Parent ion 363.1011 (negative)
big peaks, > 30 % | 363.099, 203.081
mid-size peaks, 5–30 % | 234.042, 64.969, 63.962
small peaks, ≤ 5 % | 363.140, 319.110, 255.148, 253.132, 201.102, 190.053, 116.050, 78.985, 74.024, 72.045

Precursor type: [M-H]-
Composition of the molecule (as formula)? C17H20N2O5S
Informative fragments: 74.024 = glycinate
Functional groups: carboxylic acid; amide; sulfone; benzene ring; indole
Proposed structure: O=C(CC1CCS(=O)(=O)C1)NC(Cc1c[nH]c2ccccc12)C(=O)O
Instrument: Orbitrap ID-X
Energy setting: NCE 20
